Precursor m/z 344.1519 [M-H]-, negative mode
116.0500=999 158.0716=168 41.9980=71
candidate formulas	C20H19N5O (+0.6 ppm), C16H24FNO6 (+1.2 ppm), C10H28N5O4PS (-2.3 ppm), C9H22ClF2N9O (-3.5 ppm), C14H29F2NO2S2 (-4.6 ppm); 25 CHNOPSFCl formulas within 5 ppm
formula	C20H19N5O
smiles	Cn1nccc1-c1ccc(CNC(=O)Cn2ccc3ccccc32)cn1
instrument	Orbitrap ID-X
collision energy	NCE 60
